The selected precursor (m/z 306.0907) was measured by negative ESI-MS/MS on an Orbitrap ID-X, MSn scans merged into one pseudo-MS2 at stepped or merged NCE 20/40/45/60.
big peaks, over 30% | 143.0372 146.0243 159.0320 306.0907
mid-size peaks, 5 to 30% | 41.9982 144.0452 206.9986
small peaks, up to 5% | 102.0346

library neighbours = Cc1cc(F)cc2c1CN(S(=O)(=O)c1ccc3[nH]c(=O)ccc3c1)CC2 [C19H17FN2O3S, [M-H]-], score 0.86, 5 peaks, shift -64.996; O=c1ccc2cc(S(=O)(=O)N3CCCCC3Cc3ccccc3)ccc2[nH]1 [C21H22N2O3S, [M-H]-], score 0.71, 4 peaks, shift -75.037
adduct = [M-H]-
formula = C14H17N3O3S
fragments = 206.9986 C9H5NO3S-; 144.0452 C9H6NO-; 41.9982 CNO-
rdbe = 8
class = Organoheterocyclic compounds > Isoquinolines and derivatives > Isoquinolones and derivatives
groups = secondary amine; sulfonamide; benzene ring; pyridine
smiles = O=c1[nH]ccc2c(S(=O)(=O)N3CCCNCC3)cccc12
name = Hydroxyfasudil
